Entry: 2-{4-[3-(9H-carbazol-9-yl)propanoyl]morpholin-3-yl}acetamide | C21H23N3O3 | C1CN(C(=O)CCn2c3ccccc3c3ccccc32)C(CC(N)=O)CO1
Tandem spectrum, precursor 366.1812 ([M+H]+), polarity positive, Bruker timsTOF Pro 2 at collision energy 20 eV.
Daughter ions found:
145.098   46 [C6H13N2O2+]
180.082   999 [C13H10N+]
222.092   26 [C15H12NO+]
265.135   25 [C17H17N2O+]
307.145   103 [C19H19N2O2+]
349.155   483 [C21H21N2O3+]
366.181   35 [C21H24N3O3+]
Collision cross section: 176.8
